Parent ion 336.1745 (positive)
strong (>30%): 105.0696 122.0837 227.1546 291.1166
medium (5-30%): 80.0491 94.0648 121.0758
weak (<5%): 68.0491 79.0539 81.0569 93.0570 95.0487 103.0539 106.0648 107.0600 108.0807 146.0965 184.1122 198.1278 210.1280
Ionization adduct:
[M+H]+
Candidate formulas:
C17H25N3O2S (+1.4 ppm), C12H20F3N7O (-2.7 ppm), C14H23F6NO (-3.5 ppm), C16H30ClNO2S (-4.0 ppm), C14H23F2N3O4 (+4.7 ppm); 17 CHNOPSFCl formulas within 5 ppm
Which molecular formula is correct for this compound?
C17H25N3O2S
Can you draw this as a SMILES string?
c1(CS(=O)(=O)NCC(c2cccn2C)N(C)C)cccc(C)c1
MS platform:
Orbitrap ID-X
Which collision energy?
stepped or merged NCE 15/20/60
